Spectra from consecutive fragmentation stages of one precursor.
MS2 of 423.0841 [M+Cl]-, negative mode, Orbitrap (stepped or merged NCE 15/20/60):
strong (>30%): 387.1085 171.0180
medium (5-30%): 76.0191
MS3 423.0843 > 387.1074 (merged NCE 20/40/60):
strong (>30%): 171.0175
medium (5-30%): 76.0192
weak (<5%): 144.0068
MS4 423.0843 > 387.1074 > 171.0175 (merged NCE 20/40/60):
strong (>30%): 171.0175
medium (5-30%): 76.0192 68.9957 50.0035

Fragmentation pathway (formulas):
C19H15ClF3N4O2- -(ClH)-> C19H14F3N4O2- -(C12H12N2O2)-> C7H2F3N2-
Determine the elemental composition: C19H15F3N4O2. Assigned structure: c1(NC(=O)c2cnc(C(F)(F)F)c(C#N)c2)cccc(CN2CCCC2=O)c1.
